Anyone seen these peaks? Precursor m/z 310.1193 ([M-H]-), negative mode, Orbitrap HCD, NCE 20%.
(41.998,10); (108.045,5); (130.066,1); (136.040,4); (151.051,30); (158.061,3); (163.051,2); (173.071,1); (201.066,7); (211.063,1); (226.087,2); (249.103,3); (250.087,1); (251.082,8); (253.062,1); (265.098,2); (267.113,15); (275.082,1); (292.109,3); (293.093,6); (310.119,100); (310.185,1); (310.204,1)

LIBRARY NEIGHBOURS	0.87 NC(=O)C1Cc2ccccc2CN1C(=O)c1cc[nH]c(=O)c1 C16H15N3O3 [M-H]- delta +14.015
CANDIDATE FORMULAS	C17H17N3O3 (-1.3 ppm), C12H18ClN7O (+1.4 ppm), C11H18N7O2P (+2.0 ppm); 18 CHNOPSFCl formulas within 5 ppm
FORMULA	C17H17N3O3
FRAGMENTS	267.113 C16H15N2O2-; 251.082 C15H11N2O2-; 201.066 C11H9N2O2-; 151.051 C7H7N2O2-; 41.998 CNO-
SMILES	Cc1cc(C(=O)N2Cc3ccccc3CC2C(N)=O)cc(=O)[nH]1
